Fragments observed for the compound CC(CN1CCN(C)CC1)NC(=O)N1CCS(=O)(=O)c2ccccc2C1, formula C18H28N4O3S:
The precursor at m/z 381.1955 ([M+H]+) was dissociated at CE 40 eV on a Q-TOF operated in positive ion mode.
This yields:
127.0876 | 0.06 <C6H11N2O+>; 155.0171 | 0.06 <C7H7O2S+>; 159.0928 | 0.03 <C10H11N2+>; 184.1452 | 0.26 <C9H18N3O+>; 223.0545 | 0.07; 224.0395 | 0.08 <C10H10NO3S+>; 281.0957 | 1.00 <C13H17N2O3S+>; 381.1957 | 0.03 <C18H29N4O3S+>
Collision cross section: 182.4
